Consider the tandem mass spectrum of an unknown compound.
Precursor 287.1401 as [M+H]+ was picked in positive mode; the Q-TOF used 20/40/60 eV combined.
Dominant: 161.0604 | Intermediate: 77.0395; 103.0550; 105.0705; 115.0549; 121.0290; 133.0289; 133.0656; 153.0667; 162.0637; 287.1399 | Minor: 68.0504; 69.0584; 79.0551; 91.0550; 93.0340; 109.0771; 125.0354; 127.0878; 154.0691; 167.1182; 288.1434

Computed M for [M+H]+: 287.1401 - 1.0073 = 286.1328
Entry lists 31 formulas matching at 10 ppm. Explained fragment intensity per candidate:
C9H18N8OS +1.4 ppm, 93%
C16H18N2O3 +3.8 ppm, 94%
C10H19N6O2P +7.4 ppm, 94%
C9H15FN8O2 +9.2 ppm, 94%
Result: C16H18N2O3 (+3.8 ppm, RDBE 9). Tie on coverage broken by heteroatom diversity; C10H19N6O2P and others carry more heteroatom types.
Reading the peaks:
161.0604 C10H9O2+, loss of C6H10N2O
153.0667 C7H9N2O2+, loss of C9H10O
133.0289 C8H5O2+, loss of C8H14N2O
121.0290 C7H5O2+, loss of C9H14N2O
105.0705 C8H9+, loss of C8H10N2O3
This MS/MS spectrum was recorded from C=CCOc1ccccc1C(=O)N1CCC(O)(CC#N)C1, which has the formula C16H18N2O3.
